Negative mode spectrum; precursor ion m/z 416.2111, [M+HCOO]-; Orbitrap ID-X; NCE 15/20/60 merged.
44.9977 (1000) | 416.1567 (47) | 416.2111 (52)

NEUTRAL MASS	371.2121
FORMULA	C20H26FN5O
SMILES	Cc1nn(-c2ccc(F)cc2)cc1CNC(=O)NC1CCN2CCCCC12
